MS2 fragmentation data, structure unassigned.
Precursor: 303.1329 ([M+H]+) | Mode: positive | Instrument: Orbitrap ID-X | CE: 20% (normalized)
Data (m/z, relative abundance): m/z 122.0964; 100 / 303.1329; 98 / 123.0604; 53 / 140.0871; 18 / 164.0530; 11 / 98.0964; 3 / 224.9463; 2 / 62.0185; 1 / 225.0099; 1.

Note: [M+H]+ assumed; M = 303.1329 - 1.0073 = 302.1256 Da.
19 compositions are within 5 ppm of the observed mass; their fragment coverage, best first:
C17H19FN2S +1.1 ppm, 98%
C9H15FN8O3 +1.7 ppm, 98%
C7H17F3N8S +2.4 ppm, 98%
C14H20F2N2OS -2.7 ppm, 98%
C14H17F3N2O2 +4.7 ppm, 92%
No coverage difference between C17H19FN2S and C9H15FN8O3 was observed; formula = C17H19FN2S (+1.1 ppm, RDBE 9).
Product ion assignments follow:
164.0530 C9H10NS+, loss of C8H10FN
140.0871 C8H11FN+, loss of C9H9NS
123.0604 C8H8F+, loss of C9H12N2S
122.0964 C8H12N+, loss of C9H8FNS
Suggested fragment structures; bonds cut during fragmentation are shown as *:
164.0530 *C(=S)Nc1cc(C)ccc1C
140.0871 *NCCc1ccc(F)cc1
123.0604 *CCc1ccc(F)cc1
122.0964 *Nc1cc(C)ccc1C
Output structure Cc1ccc(C)c(NC(=S)NCCc2ccc(F)cc2)c1, formula C17H19FN2S.
